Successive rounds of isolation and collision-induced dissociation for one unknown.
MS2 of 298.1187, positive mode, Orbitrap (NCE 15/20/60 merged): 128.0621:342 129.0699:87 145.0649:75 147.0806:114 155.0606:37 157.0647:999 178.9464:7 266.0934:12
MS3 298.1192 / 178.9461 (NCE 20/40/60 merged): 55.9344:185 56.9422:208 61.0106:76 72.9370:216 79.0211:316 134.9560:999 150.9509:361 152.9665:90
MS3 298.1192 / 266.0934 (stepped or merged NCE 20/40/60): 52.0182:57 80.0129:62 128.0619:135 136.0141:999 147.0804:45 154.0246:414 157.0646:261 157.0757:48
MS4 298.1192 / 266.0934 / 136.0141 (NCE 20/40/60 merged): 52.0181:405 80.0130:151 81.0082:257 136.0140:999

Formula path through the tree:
C16H16N3O3+, minus CH4O gives C15H12N3O2+, minus C10H10 gives C5H2N3O2+
1. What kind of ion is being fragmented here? [M+H]+
2. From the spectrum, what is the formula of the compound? C16H15N3O3
3. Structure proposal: COC(=O)c1[nH]ncc1NC(=O)c1ccc2c(c1)CCC=C2
